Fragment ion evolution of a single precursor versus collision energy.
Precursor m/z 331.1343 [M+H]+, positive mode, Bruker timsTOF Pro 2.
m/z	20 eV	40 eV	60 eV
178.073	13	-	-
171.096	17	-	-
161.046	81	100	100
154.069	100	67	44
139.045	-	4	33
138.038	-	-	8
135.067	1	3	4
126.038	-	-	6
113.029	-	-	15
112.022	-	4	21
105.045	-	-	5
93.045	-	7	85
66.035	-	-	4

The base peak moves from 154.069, C8H12NS+, at the lowest energy to 161.046, C7H5N4O+, at the highest.
{"fragments": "178.073 C7H8N5O+, 171.096 C8H15N2S+, 161.046 C7H5N4O+, 154.069 C8H12NS+, 139.045 C7H9NS+, 93.045 C5H5N2+", "formula": "C15H18N6OS", "smiles": "CCC(C)(NC(=O)Nc1nnc2ccccn12)c1nc(C)cs1"}
